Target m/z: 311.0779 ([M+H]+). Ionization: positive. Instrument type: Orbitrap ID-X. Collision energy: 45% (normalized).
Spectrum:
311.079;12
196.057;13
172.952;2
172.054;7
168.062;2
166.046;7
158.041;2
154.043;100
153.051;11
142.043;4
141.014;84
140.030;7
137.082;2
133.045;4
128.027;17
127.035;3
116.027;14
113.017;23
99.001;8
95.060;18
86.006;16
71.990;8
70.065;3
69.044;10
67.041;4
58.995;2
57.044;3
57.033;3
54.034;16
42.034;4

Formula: C13H12F2N4OS
Smiles: Cc1nnc(N2CC(NC(=O)c3c(F)cccc3F)C2)s1
